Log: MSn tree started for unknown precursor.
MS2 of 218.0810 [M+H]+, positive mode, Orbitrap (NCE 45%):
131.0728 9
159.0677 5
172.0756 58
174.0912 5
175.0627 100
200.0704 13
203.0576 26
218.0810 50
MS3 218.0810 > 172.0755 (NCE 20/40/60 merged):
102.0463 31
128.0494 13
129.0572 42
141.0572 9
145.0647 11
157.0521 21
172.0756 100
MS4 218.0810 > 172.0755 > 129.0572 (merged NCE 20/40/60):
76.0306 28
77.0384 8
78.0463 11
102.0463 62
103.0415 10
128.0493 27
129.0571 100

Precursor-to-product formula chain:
C12H12NO3+ -(CH2O2)-> C11H10NO+ -(C2H3O)-> C9H7N+
1. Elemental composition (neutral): C12H11NO3
2. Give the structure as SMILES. COc1ccc2cc(C(=O)O)c(C)nc2c1
